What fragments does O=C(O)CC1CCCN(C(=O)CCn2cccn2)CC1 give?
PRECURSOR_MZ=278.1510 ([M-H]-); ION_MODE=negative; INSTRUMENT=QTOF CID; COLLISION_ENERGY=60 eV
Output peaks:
MAJOR (over 30%) at m/z 67.030.
MODERATE (5 to 30%) at m/z 96.045,109.065,64.006.
Ion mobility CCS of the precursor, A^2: 174.8
